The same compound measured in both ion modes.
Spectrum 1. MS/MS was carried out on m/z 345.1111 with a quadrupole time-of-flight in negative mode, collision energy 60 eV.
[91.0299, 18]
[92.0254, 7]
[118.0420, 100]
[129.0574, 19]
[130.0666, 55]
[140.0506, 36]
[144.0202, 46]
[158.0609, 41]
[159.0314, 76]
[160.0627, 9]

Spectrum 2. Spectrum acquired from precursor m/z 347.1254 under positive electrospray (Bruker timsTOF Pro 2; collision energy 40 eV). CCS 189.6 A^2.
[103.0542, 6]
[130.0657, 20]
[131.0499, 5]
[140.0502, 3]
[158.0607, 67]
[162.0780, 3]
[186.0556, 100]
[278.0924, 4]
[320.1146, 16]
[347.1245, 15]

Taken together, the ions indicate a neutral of 346.1184 from 345.1111 as [M-H]-, 346.1181 from 347.1254 as [M+H]+.
Formula	C18H14N6O2
Fragments	from the [M+H]+ precursor, 278.0924 C16H12N3O2+; 186.0556 C11H8NO2+; 158.0607 C10H8NO+; 130.0657 C9H8N+
Smiles	Cc1nc(-c2ccco2)ccc1C(=O)Nc1ccc(-n2cncn2)nc1
